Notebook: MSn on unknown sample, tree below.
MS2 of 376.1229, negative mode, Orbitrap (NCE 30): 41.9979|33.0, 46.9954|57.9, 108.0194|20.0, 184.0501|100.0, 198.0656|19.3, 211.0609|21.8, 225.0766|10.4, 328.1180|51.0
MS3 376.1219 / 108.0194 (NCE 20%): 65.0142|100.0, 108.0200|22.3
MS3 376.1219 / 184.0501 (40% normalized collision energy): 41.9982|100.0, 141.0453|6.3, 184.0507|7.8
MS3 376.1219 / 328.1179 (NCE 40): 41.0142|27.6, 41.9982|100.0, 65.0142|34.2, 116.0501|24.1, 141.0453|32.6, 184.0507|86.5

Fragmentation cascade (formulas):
C20H18N5OS-, minus CH4S gives C19H14N5O-
- What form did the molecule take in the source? [M-H]-
- Formula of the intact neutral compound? C20H19N5OS
- What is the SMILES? CSc1nn(Cc2ccccc2)c(N)c1-c1nc(-c2cccc(C)c2)no1
